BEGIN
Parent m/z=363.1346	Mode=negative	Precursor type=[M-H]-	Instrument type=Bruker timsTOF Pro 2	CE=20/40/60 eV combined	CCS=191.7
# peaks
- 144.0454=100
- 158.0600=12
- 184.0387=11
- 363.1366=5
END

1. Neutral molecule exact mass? 364.1423
2. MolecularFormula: C21H20N2O4
3. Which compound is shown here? N-[(1,3-dioxaindan-5-yl)methyl]-N-ethyl-2-(4-oxo-1,4-dihydroquinolin-1-yl)acetamide
4. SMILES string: CCN(Cc1ccc2c(c1)OCO2)C(=O)Cn1ccc(=O)c2ccccc21
